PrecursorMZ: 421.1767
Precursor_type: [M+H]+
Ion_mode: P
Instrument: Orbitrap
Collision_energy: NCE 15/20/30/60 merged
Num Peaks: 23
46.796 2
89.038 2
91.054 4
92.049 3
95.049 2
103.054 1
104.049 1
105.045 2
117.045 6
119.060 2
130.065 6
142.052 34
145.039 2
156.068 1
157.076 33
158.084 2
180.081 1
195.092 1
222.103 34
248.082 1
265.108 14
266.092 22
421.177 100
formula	C25H20N6O
smiles	Cn1cc(C=NNC(=O)c2nc(-c3ccccc3)n(-c3ccccc3)n2)c2ccccc21
